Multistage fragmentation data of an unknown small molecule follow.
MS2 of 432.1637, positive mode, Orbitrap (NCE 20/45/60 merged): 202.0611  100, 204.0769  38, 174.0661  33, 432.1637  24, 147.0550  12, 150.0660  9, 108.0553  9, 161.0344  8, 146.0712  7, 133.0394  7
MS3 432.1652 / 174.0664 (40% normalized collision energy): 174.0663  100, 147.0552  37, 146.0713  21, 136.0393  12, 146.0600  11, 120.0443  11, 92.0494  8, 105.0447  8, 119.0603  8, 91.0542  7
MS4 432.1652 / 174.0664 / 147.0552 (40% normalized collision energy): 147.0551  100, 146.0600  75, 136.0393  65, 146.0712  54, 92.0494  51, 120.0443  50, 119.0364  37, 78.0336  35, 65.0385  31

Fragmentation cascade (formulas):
C21H21F3N5O2+, minus C12H13F3N2O gives C9H8N3O+, minus CHN gives C8H7N2O+
Precursor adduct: [M+H]+. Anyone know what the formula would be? C21H20F3N5O2. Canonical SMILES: Cn1cc(-n2cc(C(=O)N3CCN(c4cccc(C(F)(F)F)c4)CC3)ccc2=O)cn1.
